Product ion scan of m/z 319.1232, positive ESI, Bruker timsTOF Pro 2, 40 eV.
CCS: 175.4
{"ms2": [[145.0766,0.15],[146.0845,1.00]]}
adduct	[M+H]+
formula	C15H18N4O2S
smiles	CCCc1nc(CS(=O)Cc2cn3cccc(C)c3n2)no1
